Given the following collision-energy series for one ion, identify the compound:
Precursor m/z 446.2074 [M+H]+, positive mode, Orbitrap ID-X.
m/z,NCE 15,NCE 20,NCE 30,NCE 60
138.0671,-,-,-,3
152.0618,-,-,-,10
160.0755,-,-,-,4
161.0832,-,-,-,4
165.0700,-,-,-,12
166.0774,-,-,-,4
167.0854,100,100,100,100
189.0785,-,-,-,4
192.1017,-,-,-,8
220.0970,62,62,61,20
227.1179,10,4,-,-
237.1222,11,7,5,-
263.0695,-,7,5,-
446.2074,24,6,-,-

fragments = 237.1222 C12H17N2O3+, 220.0970 C12H14NO3+, 167.0854 C13H11+, 165.0700 C13H9+
formula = C26H27N3O4
smiles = COc1ccc(N2CC(NC(=O)NC(c3ccccc3)c3ccccc3)CC2=O)cc1OC
